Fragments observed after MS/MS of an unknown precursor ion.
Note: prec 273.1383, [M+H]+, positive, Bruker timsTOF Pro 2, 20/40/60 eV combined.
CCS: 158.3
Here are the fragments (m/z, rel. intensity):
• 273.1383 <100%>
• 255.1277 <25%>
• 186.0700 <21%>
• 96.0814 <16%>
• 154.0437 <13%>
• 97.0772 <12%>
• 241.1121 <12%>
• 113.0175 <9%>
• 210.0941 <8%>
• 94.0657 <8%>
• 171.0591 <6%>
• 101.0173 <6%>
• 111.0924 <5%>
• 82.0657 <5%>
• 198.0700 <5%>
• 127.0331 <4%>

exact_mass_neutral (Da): 272.1307
Which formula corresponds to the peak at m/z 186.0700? C7H12N3OS+
Formula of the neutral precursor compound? C11H20N4O2S
Substructure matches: alcohol; methoxy; tertiary amine; piperazine
Molecular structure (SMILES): COCCc1nsc(N2CCN(C)C(CO)C2)n1
